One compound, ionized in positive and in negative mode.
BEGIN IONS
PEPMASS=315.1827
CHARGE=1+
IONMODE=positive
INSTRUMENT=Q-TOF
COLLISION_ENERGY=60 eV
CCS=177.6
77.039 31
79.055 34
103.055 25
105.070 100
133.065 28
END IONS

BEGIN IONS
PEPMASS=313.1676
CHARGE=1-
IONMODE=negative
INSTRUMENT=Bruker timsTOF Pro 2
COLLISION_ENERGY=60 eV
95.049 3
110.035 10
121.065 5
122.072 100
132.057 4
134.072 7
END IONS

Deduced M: 314.1754 from 315.1827 as [M+H]+, 314.1749 from 313.1676 as [M-H]-.
- Which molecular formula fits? C17H22N4O2
- Main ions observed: from the [M-H]- precursor, 134.072 C7H8N3-, 132.057 C7H6N3-, 122.072 C6H8N3-, 121.065 C8H9O-, 110.035 C4H4N3O-
- What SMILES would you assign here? Cc1ccc(C(=O)NCC2CCOC2c2nnc(C)[nH]2)c(C)c1
- Name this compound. 2,4-dimethyl-N-{[(2S,3S)-2-(5-methyl-4H-1,2,4-triazol-3-yl)oxolan-3-yl]methyl}benzamide
